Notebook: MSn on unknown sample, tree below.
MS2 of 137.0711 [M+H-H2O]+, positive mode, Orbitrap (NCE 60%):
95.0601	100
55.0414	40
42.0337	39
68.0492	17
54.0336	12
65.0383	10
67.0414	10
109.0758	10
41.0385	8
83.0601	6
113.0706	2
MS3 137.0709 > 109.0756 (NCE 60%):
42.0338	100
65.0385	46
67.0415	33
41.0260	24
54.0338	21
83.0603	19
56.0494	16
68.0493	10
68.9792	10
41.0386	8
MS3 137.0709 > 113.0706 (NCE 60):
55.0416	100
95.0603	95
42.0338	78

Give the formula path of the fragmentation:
C7H9N2O+ -(CO)-> C6H9N2+
C7H9N2O+ -(C2)-> C5H9N2O+
formula	C7H10N2O2
smiles	Cn1ccc(CCC(=O)O)n1
